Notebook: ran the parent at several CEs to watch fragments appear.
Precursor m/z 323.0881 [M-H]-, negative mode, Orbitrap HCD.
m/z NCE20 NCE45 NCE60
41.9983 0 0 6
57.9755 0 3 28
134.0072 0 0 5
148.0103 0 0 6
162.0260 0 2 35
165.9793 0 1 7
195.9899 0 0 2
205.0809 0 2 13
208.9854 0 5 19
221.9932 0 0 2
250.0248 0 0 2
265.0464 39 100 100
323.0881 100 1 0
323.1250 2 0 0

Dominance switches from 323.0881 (C15H19N2O2S2-) to 265.0464 (C12H13N2OS2-) across the collision energy range.
1. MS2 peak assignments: 265.0464 C12H13N2OS2-; 208.9854 C8H5N2OS2-
2. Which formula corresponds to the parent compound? C15H20N2O2S2
3. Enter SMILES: CC(C)Cn1c(=S)[nH]c2sc3c(c2c1=O)CC(C)(C)OC3
4. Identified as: 3-isobutyl-6,6-dimethyl-2-thioxo-1,2,3,5,6,8-hexahydro-4H-pyrano[4',3':4,5]thieno[2,3-d]pyrimidin-4-one
